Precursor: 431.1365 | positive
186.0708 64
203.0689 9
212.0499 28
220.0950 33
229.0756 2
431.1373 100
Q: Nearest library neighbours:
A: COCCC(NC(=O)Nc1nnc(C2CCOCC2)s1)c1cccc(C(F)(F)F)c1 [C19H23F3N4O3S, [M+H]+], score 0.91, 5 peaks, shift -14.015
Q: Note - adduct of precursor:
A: [M+H]+
Q: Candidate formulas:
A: C18H21F3N4O3S (+1.3 ppm), C12H22F3N8O2PS (+3.7 ppm), C20H24F2O6S (+7.1 ppm), C18H26F4O3S2 (+7.6 ppm); 240 CHNOPSFCl formulas within 10 ppm
Q: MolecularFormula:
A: C18H21F3N4O3S
Q: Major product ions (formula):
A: 220.0950 C10H13F3NO+, 203.0689 C10H10F3O+
Q: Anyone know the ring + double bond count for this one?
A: 9
Q: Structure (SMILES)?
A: N(C(=O)NC(COC)c1cccc(C(F)(F)F)c1)c1nnc(C2CCOCC2)s1
Q: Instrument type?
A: Bruker timsTOF Pro 2
Q: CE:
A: 20 eV
Q: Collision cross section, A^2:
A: 203.7
